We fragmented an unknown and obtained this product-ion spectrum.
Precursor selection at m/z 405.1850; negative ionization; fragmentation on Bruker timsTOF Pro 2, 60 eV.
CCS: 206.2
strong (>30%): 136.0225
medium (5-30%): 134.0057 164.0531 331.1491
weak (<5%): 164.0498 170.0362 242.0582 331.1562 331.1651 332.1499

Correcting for [M+HCOO]-, the parent compound comes out at 405.1850 - 44.9982 = 360.1868 Da.
Mass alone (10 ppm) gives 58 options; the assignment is C20H28N2O2S, error -1.0 ppm, RDBE 8.
Taking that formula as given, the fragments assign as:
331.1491 C18H23N2O2S-, loss of C3H6O2
164.0531 C9H10NS-, loss of C12H19NO4
136.0225 C7H6NS-, loss of C14H23NO4
134.0057 C7H4NS-, loss of C14H25NO4
All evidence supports C20H28N2O2S with the connectivity CC(C)(C)C(=O)N1CCC(C(=O)NC2CCSc3ccccc32)CC1.
